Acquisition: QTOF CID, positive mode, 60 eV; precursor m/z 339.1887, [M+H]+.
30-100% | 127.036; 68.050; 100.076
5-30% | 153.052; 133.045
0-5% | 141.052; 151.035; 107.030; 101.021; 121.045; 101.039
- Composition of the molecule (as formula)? C18H24F2N2O2
- Structure, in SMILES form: COC1CNC(C(=O)NCC2(c3c(F)cccc3F)CCCC2)C1
